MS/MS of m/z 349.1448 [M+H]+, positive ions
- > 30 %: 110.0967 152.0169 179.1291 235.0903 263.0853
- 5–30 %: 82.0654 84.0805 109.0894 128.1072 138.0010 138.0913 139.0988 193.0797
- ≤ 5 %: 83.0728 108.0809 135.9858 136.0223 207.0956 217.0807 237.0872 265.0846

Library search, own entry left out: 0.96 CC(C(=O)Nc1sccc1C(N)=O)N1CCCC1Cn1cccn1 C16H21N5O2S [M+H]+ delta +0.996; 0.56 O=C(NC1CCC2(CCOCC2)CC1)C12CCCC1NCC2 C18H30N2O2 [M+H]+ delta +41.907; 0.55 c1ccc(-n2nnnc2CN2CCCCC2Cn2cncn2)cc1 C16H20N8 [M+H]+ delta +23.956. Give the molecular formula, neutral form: C15H20N6O2S. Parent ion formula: C15H21N6O2S+. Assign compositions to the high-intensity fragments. 263.0853 C13H15N2O2S+, 235.0903 C12H15N2OS+, 110.0967 C7H12N+. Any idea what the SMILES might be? c1(C(N)=O)ccsc1NC(=O)C(C)N1CCCC1Cn1cncn1. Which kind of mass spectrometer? Bruker timsTOF Pro 2. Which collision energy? 40 eV. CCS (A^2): 182.2.
